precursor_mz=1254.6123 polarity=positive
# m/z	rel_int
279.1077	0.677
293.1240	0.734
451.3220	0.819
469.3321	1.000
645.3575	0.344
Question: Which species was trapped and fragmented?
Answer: [M+NH4]+
Question: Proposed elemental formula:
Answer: C58H92O28
Question: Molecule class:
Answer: Lipids and lipid-like molecules > Prenol lipids > Terpene glycosides
Question: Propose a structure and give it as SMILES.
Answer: CC1OC(OC2C(O)COC(OC3C(C)OC(OC4C(OC(=O)C56CCC(C)(C)CC5C5=CCC7C8(C)CC(O)C(OC9OC(C(=O)O)C(O)C(O)C9O)C(C)(CO)C8C(O)CC7(C)C5(C)CC6)OCC(O)C4O)C(O)C3O)C2O)C(O)C(O)C1O
Question: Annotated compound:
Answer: Butyroside C
Question: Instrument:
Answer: Orbitrap ID-X
Question: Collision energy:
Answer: NCE 15
